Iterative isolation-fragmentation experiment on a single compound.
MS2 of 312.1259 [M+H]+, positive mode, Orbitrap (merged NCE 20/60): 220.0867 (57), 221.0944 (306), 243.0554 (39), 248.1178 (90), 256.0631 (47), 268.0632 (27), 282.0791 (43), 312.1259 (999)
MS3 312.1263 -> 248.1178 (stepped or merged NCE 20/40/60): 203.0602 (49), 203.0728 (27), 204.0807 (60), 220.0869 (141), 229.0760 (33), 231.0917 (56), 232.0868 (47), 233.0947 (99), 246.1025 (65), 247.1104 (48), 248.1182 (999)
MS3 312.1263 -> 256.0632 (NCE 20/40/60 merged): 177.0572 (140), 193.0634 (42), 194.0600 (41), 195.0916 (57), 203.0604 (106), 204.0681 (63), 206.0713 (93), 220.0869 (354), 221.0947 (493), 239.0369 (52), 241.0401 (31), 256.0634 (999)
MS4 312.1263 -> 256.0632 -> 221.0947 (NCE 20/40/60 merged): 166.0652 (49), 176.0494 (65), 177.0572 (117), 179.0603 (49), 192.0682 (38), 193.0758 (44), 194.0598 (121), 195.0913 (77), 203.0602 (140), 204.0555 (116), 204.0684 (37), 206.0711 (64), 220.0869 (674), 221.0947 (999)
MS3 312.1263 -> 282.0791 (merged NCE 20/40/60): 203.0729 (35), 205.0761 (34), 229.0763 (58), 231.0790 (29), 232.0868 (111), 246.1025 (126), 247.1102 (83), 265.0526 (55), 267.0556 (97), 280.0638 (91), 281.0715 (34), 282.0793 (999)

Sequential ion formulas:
C18H19ClN3+ -(C2H5Cl)-> C16H14N3+
C18H19ClN3+ -(C4H8)-> C14H11ClN3+ -(Cl)-> C14H11N3+
C18H19ClN3+ -(C2H6)-> C16H13ClN3+
{"formula": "C18H18ClN3", "smiles": "CCC1CCc2nc(N)c(C#N)c(-c3ccccc3Cl)c2C1"}
